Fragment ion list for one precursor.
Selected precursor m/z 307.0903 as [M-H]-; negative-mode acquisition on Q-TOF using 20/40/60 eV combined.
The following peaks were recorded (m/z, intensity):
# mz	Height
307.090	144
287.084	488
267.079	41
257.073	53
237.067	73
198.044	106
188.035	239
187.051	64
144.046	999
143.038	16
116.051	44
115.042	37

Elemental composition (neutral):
C15H14F2N2O3
Molecular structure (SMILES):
O=C(c1cc2ccccc2c(=O)[nH]1)N1CC(F)(F)CC1CO
Can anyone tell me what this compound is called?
3-[4,4-difluoro-2-(hydroxymethyl)pyrrolidine-1-carbonyl]-1,2-dihydroisoquinolin-1-one
